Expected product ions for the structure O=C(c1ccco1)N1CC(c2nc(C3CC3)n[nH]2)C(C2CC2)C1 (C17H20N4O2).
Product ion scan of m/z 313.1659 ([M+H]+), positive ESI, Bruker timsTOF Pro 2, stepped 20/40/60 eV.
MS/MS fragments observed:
+, <5%: 136.088 [C7H10N3+], 188.119 [C11H14N3+], 148.088 [C8H10N3+], 174.103 [C10H12N3+], 110.072 [C5H8N3+], 160.088 [C9H10N3+] | ++, 5-30%: 245.140 [C13H17N4O+], 190.135 [C11H16N3+], 202.135 [C12H16N3+] | +++, >30%: 313.167 [C17H21N4O2+], 95.013 [C5H3O2+]
CCS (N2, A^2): 173.3
